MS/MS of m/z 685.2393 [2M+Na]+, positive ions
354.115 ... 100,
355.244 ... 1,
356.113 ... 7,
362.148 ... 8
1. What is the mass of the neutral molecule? 331.1242
2. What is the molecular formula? C18H21NO3S
3. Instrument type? Bruker timsTOF Pro 2
4. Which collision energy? 20 eV
5. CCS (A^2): 263.9
